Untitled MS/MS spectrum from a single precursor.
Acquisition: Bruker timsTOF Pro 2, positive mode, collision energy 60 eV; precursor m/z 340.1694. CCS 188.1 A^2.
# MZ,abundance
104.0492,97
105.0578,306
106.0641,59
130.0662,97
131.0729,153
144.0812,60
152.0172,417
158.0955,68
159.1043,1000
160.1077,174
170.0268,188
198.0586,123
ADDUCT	[M+H]+
FORMULA	C16H25N3O3S
SMILES	CCNC(=O)NC1CCN(c2ccc(S(=O)(=O)CC)cc2)CC1
NAME	1-{1-[4-(ethanesulfonyl)phenyl]piperidin-4-yl}-3-ethylurea
